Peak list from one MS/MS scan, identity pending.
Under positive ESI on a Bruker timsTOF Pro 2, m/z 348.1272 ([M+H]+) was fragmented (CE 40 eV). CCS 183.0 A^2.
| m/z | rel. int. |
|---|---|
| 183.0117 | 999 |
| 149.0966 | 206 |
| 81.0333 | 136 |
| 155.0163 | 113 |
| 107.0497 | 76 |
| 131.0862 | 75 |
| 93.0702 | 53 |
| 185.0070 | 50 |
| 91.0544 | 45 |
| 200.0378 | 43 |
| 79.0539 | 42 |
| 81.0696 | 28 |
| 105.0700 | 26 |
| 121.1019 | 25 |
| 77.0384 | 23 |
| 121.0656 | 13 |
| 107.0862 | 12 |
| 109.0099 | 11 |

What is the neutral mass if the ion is [M+H]+? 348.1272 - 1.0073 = 347.1199 Da.
Mass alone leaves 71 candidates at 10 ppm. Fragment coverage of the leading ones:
C15H22FNO5S -1.0 ppm, 100%
C13H16F3N5O3 -1.7 ppm, 100%
C18H21NO4S +2.3 ppm, 100%
Coverage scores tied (C18H21NO4S, C13H16F3N5O3); formula set to C18H21NO4S (+2.3 ppm, RDBE 9).
Explained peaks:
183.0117 C8H7O3S+, loss of C10H15NO
155.0163 C7H7O2S+, loss of C11H15NO2
149.0966 C10H13O+, loss of C8H9NO3S
131.0862 C10H11+, loss of C8H11NO4S
107.0497 C7H7O+, loss of C11H15NO3S
93.0702 C7H9+, loss of C11H13NO4S
81.0333 C5H5O+, loss of C13H17NO3S
Interpreted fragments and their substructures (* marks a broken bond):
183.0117 *C(=O)c1cccc(S(C)(=O)=O)c1
155.0163 *c1cccc(S(C)(=O)=O)c1
149.0966 *CCC(C)CC(*)c1ccco1
81.0333 *C(*)c1ccco1
Record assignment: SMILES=CC1CCN(C(=O)c2cccc(S(C)(=O)=O)c2)C(c2ccco2)C1; formula=C18H21NO4S
